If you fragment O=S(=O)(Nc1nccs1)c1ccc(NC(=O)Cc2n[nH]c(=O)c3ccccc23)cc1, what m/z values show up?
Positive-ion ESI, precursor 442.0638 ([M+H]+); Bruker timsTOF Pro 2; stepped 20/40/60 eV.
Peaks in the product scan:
High, > 30 %: 156.0122 [C6H6NO2S+], 159.0559 [C9H7N2O+], 187.0507 [C10H7N2O2+], 256.0215, 278.0928 [C16H12N3O2+], 342.0538 [C16H12N3O4S+], 442.0644 [C19H16N5O4S2+] | Mid, 5–30 %: 92.0497 [C6H6N+], 100.0093 [C3H4N2S+], 101.0169 [C3H5N2S+], 103.0546, 108.0449, 131.0496, 171.0556 [C10H7N2O+], 250.0980 [C15H12N3O+], 282.0009
CCS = 186.8
